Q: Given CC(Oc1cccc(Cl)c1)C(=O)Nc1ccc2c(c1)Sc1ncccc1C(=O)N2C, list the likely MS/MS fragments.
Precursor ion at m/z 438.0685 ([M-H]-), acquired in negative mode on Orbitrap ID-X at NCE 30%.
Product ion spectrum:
{126.9949, 100.0}
{197.0710, 2.5}
{256.0539, 4.3} "C15H11ClNO-"
{257.0381, 32.0} "C15H10ClO2-"
{310.0645, 10.7}
{366.0463, 55.3} "C19H13ClN3OS-"
{438.0680, 7.4} "C22H17ClN3O3S-"
